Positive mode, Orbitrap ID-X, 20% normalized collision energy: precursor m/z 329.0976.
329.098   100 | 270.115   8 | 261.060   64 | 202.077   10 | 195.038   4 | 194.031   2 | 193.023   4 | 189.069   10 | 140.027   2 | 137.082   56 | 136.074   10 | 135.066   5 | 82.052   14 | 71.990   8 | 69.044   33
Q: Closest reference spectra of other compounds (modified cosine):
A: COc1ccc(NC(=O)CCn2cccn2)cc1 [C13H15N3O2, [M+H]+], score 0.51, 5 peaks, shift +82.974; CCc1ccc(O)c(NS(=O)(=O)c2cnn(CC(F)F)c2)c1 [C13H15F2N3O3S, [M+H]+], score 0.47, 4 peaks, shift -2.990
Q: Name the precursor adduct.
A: [M+H]+
Q: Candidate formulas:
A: C15H13FN6S (-1.0 ppm), C14H17FN2O4S (+3.1 ppm), C10H16N8OS2 (+4.5 ppm); 37 CHNOPSFCl formulas within 5 ppm
Q: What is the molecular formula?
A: C15H13FN6S
Q: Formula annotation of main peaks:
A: 261.060 C12H10FN4S+; 82.052 C4H6N2+; 69.044 C3H5N2+
Q: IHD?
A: 12
Q: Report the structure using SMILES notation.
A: Fc1ccc(-c2cn3nc(NCCn4ccnc4)sc3n2)cc1
